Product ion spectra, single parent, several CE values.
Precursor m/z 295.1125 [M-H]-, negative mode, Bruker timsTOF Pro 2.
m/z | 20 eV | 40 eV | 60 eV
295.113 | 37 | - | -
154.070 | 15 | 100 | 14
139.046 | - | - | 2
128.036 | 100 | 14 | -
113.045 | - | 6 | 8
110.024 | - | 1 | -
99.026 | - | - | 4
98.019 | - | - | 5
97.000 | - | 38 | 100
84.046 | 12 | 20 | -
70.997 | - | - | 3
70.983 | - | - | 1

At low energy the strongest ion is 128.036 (C5H6NO3-), but at high energy 97.000 (C4H3NS-) outgrows it.
{"fragments": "154.070 C8H12NS-; 128.036 C5H6NO3-; 97.000 C4H3NS-; 84.046 C4H6NO-", "formula": "C14H20N2O3S", "smiles": "CC(C)(C)c1csc(CCNC(=O)C2CC2C(=O)O)n1", "name": "2-{[2-(4-tert-butyl-1,3-thiazol-2-yl)ethyl]carbamoyl}cyclopropane-1-carboxylic acid"}
